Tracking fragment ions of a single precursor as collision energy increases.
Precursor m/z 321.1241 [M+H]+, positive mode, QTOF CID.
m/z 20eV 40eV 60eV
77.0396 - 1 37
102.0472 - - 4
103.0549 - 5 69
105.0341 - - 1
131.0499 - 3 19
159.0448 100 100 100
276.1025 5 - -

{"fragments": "159.0448 C10H7O2+; 131.0499 C9H7O+; 103.0549 C8H7+; 77.0396 C6H5+", "formula": "C19H16N2O3", "name": "(2S)-1-(2-methyl-1-benzofuran-3-carbonyl)-2,3-dihydro-1H-indole-2-carboxamide", "smiles": "Cc1oc2ccccc2c1C(=O)N1c2ccccc2CC1C(N)=O"}
